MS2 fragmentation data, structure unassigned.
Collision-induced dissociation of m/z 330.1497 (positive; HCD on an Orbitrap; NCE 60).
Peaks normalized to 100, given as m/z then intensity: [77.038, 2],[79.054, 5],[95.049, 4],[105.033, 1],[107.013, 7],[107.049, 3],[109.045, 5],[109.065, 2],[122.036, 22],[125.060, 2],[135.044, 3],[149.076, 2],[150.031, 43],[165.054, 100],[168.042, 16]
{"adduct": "[M+H]+", "neutral_mass": "329.1427", "precursor_ion": "C19H21FNO3+", "fragments": "165.054 C9H9O3+, 150.031 C8H6O3+, 122.036 C7H6O2+", "diagnostic_ions": "135.044 = methylenedioxybenzyl or methoxybenzoyl, 109.045 = fluorobenzyl, 77.038 = phenyl", "formula": "C19H20FNO3", "rdbe": "10", "groups": "amide, methoxy, benzene ring, pyrrolidine, aryl fluoride", "smiles": "COc1cccc(OC)c1C(=O)N1CCC(c2cccc(F)c2)C1"}
